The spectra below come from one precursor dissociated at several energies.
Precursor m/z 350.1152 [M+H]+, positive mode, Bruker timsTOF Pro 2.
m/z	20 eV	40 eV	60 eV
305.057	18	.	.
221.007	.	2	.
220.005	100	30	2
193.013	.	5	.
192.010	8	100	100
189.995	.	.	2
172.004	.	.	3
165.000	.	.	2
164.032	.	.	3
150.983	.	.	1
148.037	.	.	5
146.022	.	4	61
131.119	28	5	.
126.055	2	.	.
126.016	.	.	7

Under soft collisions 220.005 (C8H5F3NOS+) leads; under hard collisions 192.010 (C7H5F3NS+) leads.
{"fragments": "305.057 C12H12F3N2O2S+, 220.005 C8H5F3NOS+, 192.010 C7H5F3NS+, 146.022 C6H3F3N+, 131.119 C6H15N2O+", "formula": "C14H18F3N3O2S", "smiles": "CCNC(=O)CN(CC)C(=O)CSc1ccc(C(F)(F)F)cn1"}
